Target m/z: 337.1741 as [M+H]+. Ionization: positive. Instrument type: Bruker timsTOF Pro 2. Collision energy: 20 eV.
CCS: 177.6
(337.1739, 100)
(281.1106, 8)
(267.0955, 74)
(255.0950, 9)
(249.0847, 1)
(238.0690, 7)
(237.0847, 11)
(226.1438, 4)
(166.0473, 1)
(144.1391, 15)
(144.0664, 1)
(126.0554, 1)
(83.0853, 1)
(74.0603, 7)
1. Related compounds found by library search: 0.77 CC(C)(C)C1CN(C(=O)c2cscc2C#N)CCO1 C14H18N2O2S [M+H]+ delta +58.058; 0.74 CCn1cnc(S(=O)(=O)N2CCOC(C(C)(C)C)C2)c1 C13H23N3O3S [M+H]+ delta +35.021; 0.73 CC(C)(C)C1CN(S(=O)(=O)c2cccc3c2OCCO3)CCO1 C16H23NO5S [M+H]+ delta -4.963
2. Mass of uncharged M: 336.1661
3. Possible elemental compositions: C10H21FN8O4 (-0.5 ppm), C15H23F3N2O3 (+2.2 ppm), C11H22F2N8S (+3.6 ppm), C15H26ClF5 (+7.4 ppm), C15H29ClN2O2S (+8.9 ppm); 43 CHNOPSFCl formulas within 10 ppm
4. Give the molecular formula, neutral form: C15H23F3N2O3
5. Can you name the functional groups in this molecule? amide, lactam, morpholine, trifluoromethyl
6. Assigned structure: CC(C)(C)C1CN(C(=O)C2CC(=O)N(CC(F)(F)F)C2)CCO1
7. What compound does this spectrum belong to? 4-(2-tert-butylmorpholine-4-carbonyl)-1-(2,2,2-trifluoroethyl)pyrrolidin-2-one
